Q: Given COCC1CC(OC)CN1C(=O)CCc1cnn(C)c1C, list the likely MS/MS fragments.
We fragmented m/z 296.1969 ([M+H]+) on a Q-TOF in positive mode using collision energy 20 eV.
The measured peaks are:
strong (>30%): 146.118 [C7H16NO2+] 296.198 [C15H26N3O3+]
medium (5-30%): 109.077 [C6H9N2+] 114.092 [C6H12NO+] 264.171 [C14H22N3O2+]
weak (<5%): 82.066 [C5H8N+]
